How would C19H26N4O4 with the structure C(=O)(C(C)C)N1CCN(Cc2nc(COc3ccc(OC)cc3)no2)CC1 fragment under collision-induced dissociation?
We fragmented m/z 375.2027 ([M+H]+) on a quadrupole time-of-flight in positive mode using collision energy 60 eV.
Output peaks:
70.066(18) "C4H8N+"
77.039(4) "C6H5+"
82.066(4) "C5H8N+"
84.069(8) "C4H8N2+"
99.092(100) "C5H11N2+"
114.092(13) "C6H12NO+"
140.107(13) "C8H14NO+"
169.134(10) "C9H17N2O+"
